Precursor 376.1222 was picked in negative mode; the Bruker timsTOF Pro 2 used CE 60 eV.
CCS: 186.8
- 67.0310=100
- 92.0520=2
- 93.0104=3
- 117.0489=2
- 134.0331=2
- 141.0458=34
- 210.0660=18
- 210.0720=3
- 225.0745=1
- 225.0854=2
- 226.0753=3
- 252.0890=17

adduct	[M-H]-
formula	C20H16FN5O2
smiles	O=c1[nH]c(N2CCOc3cccc(F)c3C2)nc2c1cnn2-c1ccccc1
